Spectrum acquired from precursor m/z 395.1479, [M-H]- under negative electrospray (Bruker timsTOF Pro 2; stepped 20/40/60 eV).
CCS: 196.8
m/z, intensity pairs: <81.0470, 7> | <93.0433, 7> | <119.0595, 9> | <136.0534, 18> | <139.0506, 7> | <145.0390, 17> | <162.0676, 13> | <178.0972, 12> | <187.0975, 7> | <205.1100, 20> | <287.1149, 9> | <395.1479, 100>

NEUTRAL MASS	396.1546
PRECURSOR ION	C19H19N6O4-
FRAGMENTS	205.1100 C10H13N4O-; 162.0676 C8H8N3O-; 136.0534 C6H6N3O-
FORMULA	C19H20N6O4
RDBE	13
GROUPS	amide, aniline nitrogen, pyridine, piperazine, furan
SMILES	NC(=O)c1cccnc1N1CCN(C(=O)CCc2nc(-c3ccoc3)no2)CC1
NAME	2-(4-{3-[3-(furan-3-yl)-1,2,4-oxadiazol-5-yl]propanoyl}piperazin-1-yl)pyridine-3-carboxamide
